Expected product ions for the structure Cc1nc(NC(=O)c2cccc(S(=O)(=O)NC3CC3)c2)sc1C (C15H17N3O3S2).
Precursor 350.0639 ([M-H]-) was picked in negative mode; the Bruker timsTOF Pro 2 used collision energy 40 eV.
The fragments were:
264.045:17 230.052:100[C12H10N2OS-] 229.045:21[C12H9N2OS-] 215.029:11[C11H7N2OS-] 214.021:8[C11H6N2OS-] 202.057:22 197.073:2 177.013:17[C8H5N2OS-] 176.005:12[C8H4N2OS-] 145.041:20 144.034:28 126.026:43[C5H6N2S-] 120.045:3[C7H6NO-] 120.013:5[C3H6NO2S-]
CCS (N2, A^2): 185.9
